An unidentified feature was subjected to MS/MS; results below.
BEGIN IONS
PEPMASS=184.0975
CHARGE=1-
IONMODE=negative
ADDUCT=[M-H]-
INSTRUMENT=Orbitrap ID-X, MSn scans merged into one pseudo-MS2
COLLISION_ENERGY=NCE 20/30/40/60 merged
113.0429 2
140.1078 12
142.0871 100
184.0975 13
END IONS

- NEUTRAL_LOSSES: C2H2O (ketene) to 142.0871, CO2 (carbon dioxide) to 140.1078
- Top-ranked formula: C9H15NO3
- Which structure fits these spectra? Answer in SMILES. CC(=O)NC(C(=O)O)C1CCCC1
